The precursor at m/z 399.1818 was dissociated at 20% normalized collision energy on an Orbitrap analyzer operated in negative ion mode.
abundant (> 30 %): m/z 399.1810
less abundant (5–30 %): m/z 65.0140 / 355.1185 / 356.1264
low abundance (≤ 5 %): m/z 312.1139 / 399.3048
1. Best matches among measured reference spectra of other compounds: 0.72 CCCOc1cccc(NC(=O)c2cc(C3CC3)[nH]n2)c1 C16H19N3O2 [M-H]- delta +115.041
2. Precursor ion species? [M-H]-
3. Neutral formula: C24H24N4O2
4. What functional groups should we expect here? alcohol; nitrile; benzene ring; pyrazole
5. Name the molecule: SHIN1
6. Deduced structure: Cc1[nH]nc2c1C(c1cc(CO)cc(-c3ccccc3)c1)(C(C)C)C(C#N)=C(N)O2
